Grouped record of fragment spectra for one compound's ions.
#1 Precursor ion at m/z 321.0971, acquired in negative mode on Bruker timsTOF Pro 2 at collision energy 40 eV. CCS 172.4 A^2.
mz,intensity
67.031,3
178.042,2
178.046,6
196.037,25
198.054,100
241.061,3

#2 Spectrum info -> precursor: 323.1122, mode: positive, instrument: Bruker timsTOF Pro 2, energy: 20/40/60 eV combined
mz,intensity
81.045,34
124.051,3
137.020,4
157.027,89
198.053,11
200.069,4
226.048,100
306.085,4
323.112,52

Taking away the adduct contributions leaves 322.1044 from 321.0971 as [M-H]-, 322.1049 from 323.1122 as [M+H]+.
1. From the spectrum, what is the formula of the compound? C15H13F3N4O
2. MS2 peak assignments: from the [M-H]- precursor, 241.061 C11H8F3N2O-, 198.054 C10H7F3N-, 196.037 C10H5F3N-, 178.046 C10H6F2N-
3. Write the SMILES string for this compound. Cn1c(C(=O)NCc2ncc[nH]2)cc2cc(C(F)(F)F)ccc21
